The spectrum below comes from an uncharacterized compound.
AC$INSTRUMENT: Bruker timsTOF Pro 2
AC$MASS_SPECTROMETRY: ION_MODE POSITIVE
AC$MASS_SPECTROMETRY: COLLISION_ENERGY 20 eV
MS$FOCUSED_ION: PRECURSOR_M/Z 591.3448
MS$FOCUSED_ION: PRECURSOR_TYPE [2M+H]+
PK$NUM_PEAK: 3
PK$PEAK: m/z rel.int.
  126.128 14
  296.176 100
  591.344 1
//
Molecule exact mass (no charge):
295.1685
Give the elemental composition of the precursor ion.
C36H43N6O2+
Main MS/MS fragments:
296.176 C18H22N3O+; 126.128 C8H16N+
Neutral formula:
C18H21N3O
Index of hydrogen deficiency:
10
Substructures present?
tertiary amine, nitrile, benzene ring, pyridine, piperidine
Which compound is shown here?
1-[2-(4-methylpiperidin-1-yl)ethyl]-4-oxo-1,4-dihydroquinoline-3-carbonitrile
Canonical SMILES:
CC1CCN(CCn2cc(C#N)c(=O)c3ccccc32)CC1
